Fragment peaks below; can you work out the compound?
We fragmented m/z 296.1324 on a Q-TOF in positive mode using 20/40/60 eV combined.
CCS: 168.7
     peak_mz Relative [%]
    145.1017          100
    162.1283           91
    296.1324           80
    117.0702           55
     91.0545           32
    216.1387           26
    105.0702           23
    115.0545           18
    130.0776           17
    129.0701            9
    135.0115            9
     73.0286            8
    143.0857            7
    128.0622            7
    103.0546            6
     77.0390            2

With [M+H]+ as the ion type, we get M = 296.1324 - 1.0073 = 295.1251.
10 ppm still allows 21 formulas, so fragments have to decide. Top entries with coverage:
C13H15F2N5O +2.2 ppm, 92%
C15H21NO3S +3.1 ppm, 100%
C12H17N5O4 -9.9 ppm, 91%
Most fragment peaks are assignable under C15H21NO3S, so it is kept (+3.1 ppm, RDBE 6).
Can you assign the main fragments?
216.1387 C14H18NO+, loss of CH4O2S
162.1283 C11H16N+, loss of C4H6O3S
145.1017 C11H13+, loss of C4H9NO3S
130.0776 C10H10+, loss of C5H12NO3S
129.0701 C10H9+, loss of C5H13NO3S
117.0702 C9H9+, loss of C6H13NO3S
115.0545 C9H7+, loss of C6H15NO3S
105.0702 C8H9+, loss of C7H13NO3S
91.0545 C7H7+, loss of C8H15NO3S; benzyl/tropylium
Proposed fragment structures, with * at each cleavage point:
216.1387 *CCC(=O)N1CCc2ccccc2C1CC
162.1283 *N1CCc2ccccc2C1CC
145.1017 *CCc1ccccc1C(*)CC
130.0776 *Cc1ccccc1C(*)CC
Final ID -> c12ccccc1CCN(C(=O)CCS(C)(=O)=O)C2CC | C15H21NO3S
